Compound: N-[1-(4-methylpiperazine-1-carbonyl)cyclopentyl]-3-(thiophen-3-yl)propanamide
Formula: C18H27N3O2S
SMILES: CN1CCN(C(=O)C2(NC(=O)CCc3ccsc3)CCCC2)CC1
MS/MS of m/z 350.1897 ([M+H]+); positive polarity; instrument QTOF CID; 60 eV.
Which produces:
```
111.0272[16] = C6H7S+;
101.1081[42] = C5H13N2+;
99.0925[4] = C5H11N2+;
97.0117[26] = C5H5S+;
84.0819[100] = C5H10N+
```
Ion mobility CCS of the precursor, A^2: 177.0
